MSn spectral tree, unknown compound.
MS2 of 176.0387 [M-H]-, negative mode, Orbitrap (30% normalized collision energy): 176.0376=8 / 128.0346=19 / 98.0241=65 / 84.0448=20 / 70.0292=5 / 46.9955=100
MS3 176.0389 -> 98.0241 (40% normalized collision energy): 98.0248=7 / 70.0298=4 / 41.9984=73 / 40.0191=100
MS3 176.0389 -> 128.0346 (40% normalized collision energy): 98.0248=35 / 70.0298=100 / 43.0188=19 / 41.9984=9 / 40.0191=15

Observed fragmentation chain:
C6H10NO3S- -(C2H6OS)-> C4H4NO2-
C6H10NO3S- -(CH4S)-> C5H6NO3-
1. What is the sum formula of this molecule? C6H11NO3S
2. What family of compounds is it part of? Organic acids and derivatives / Carboxylic acids and derivatives
3. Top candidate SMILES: CSCCC(NC=O)C(=O)O
4. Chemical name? N-formyl-L-methionine
